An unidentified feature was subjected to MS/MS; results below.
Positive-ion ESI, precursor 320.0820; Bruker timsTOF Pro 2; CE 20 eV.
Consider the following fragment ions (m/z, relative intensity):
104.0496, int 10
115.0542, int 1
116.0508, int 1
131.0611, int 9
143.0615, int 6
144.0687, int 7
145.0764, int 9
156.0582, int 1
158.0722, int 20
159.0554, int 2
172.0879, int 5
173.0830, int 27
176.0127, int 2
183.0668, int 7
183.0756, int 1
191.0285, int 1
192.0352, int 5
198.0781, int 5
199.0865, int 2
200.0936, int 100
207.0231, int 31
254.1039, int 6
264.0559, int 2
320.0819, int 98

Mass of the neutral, [M+H]+ basis: 320.0820 - 1.0073 = 319.0747 Da
Of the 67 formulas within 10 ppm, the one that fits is C13H13N5O3S (+2.5 ppm, RDBE 10).
Product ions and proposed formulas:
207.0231 C9H7N2O2S+, loss of C4H7N3O
145.0764 C9H9N2+, loss of C4H5N3O3S
144.0687 C9H8N2+, loss of C4H6N3O3S
143.0615 C9H7N2+, loss of C4H7N3O3S
Interpreted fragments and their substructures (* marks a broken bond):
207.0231 *S(=O)(=O)c1cnn(-c2ccccc2)c1
145.0764 *c1cnn(-c2ccccc2)c1
144.0687 *c1cnn(-c2ccccc2)c1
143.0615 *c1cnn(-c2ccccc2)c1
The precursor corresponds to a C13H13N5O3S species with structure CCc1nc(NS(=O)(=O)c2cnn(-c3ccccc3)c2)no1.
